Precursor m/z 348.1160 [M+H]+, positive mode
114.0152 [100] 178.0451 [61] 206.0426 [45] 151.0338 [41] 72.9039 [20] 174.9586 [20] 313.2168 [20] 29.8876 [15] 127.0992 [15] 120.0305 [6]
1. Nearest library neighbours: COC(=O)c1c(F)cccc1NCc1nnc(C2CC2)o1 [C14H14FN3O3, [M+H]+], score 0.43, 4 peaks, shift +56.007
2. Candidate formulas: C17H15F2N3O3 (+1.7 ppm), C17H18ClF4N (+6.7 ppm), C10H18FN9S2 (-6.7 ppm), C10H20F3N5OS2 (+7.5 ppm); 82 CHNOPSFCl formulas within 10 ppm
3. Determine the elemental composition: C17H15F2N3O3
4. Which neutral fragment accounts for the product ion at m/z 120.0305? C11H12F2NO2
5. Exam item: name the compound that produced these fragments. 3,5-difluoro-N-[3-(morpholine-4-carbonyl)phenyl]pyridine-2-carboxamide
6. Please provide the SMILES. O=C(Nc1cccc(C(=O)N2CCOCC2)c1)c1ncc(F)cc1F
7. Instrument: Bruker timsTOF Pro 2
8. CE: 60 eV
9. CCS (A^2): 195.1
